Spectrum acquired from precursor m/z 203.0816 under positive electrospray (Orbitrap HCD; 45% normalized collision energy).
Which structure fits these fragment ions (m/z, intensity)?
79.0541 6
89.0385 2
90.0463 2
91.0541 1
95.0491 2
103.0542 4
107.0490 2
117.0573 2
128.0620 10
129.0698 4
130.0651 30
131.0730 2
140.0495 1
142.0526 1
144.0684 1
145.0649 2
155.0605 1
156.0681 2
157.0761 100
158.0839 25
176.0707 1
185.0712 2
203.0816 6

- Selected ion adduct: [M+H]+
- Which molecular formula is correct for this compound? C11H10N2O2
- Identify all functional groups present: carboxylic acid; benzene ring; pyrazole
- Give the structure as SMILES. O=C(O)Cc1ccc(-n2cccn2)cc1
